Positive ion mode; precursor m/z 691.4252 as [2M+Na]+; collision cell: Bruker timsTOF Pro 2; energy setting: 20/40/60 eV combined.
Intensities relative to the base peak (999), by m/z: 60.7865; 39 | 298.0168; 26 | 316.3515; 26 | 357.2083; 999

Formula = C18H27FN4O
Precursor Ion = C36H54F2N8NaO2+
